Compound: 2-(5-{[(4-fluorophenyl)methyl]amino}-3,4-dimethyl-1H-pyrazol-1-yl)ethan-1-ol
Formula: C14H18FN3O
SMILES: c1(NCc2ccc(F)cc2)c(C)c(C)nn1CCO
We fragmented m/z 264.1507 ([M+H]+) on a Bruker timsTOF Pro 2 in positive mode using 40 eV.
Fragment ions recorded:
83.0294|6 96.0558|15 109.0452|100(C7H6F+) 110.0716|20(C5H8N3+) 111.0794|47 124.0873|19(C6H10N3+)
Ion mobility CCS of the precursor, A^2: 161.1
